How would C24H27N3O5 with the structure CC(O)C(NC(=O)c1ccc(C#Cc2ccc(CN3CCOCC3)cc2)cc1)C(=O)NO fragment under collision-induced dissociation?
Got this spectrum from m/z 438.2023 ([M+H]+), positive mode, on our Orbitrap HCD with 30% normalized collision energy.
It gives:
Mz = [218.0730, 274.0868, 290.1180, 318.1128, 333.1236, 351.1339];
rel = [17, 6, 21, 3, 8, 100];
